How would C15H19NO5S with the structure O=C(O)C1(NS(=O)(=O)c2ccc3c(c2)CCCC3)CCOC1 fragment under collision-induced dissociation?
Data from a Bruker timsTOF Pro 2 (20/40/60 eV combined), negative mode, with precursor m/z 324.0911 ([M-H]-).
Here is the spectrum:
195.0489 (100)
324.0918 (72)
250.0915 (35)
210.0601 (21)
131.0871 (11)
63.9625 (6)
146.0974 (5)
147.0816 (2)
188.1075 (2)
CCS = 175.7
